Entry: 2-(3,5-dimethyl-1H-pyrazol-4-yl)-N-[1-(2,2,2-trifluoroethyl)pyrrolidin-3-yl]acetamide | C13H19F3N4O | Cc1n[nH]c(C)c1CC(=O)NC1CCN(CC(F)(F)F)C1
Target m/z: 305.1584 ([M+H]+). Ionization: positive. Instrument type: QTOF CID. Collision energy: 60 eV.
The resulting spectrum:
strong (>30%): 109.077 [C6H9N2+]
medium (5-30%): 83.011 [C2H2F3+] 110.022 [C3H3F3N+] 152.069 [C6H9F3N+]
weak (<5%): 68.051 [C4H6N+] 112.038 [C3H5F3N+] 150.053 [C6H7F3N+]
